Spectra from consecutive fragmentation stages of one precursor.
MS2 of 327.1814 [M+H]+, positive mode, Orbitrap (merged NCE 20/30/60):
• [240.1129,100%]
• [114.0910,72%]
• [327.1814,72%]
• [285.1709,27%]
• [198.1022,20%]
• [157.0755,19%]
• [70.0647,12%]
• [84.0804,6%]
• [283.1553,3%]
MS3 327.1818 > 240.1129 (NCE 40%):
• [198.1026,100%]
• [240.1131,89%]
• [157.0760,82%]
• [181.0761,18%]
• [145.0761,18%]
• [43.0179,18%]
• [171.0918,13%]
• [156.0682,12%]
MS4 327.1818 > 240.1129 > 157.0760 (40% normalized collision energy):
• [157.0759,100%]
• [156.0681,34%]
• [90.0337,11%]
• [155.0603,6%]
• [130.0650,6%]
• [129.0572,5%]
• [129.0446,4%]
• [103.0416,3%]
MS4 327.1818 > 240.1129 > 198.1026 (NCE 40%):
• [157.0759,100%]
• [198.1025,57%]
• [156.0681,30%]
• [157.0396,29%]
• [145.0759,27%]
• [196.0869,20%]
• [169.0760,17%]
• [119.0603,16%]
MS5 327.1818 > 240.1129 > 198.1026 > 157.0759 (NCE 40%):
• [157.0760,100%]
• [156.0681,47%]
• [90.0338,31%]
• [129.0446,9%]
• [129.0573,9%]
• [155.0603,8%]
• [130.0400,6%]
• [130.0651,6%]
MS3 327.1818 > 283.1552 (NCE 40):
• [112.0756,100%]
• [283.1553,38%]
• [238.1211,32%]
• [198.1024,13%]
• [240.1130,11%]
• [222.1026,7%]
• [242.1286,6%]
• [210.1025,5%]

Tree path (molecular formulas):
C18H23N4O2+ -(C4H9NO)-> C14H14N3O+ -(C2H2O)-> C12H12N3+ -(C2H3N)-> C10H9N2+
C18H23N4O2+ -(C2H4O)-> C16H19N4O+
Question: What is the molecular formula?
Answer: C18H22N4O2
Question: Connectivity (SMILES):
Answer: CC(=O)c1c(C)nn2c3ccccc3n(CCN3CCOCC3)c12
